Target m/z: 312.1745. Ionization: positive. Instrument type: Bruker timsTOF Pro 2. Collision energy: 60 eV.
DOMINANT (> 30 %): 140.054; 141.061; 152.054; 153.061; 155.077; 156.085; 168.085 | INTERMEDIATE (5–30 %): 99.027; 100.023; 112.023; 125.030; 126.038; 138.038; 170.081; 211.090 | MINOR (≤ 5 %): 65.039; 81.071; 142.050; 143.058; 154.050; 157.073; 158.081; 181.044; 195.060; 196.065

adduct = [M+H]+
candidate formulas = C15H25N3O2S (+1.5 ppm), C20H22FNO (-4.2 ppm), C12H24ClF2N5 (-5.2 ppm), C8H22FN9OS (+6.5 ppm), C15H22FN3O3 (+8.7 ppm); 24 CHNOPSFCl formulas within 10 ppm
formula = C15H25N3O2S
fragments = 168.085 C9H14NS+, 156.085 C8H14NS+, 153.061 C8H11NS+, 152.054 C8H10NS+, 140.054 C7H10NS+
smiles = CC(C)(C)c1csc(CCNC(=O)NC2CCOCC2)n1
